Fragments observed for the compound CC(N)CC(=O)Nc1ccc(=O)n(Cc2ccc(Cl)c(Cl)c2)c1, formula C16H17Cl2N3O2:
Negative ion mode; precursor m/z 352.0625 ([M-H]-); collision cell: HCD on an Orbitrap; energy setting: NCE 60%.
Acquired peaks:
{"msms": [[93.0459, 7, "C5H5N2-"], [107.0253, 4, "C5H3N2O-"], [108.0331, 34], [135.0203, 100, "C6H3N2O2-"], [135.0567, 13, "C7H7N2O-"]]}
